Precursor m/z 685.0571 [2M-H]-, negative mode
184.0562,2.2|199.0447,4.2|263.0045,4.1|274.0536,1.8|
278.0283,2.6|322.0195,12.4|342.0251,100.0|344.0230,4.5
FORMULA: C14H11F2NO5S
SMILES: COc1cc(F)cc(F)c1S(=O)(=O)Nc1cccc(C(=O)O)c1
NAME: 3-(2,4-difluoro-6-methoxybenzenesulfonamido)benzoic acid
INSTRUMENT: Bruker timsTOF Pro 2
COLLISION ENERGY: 40 eV
CCS: 231.9
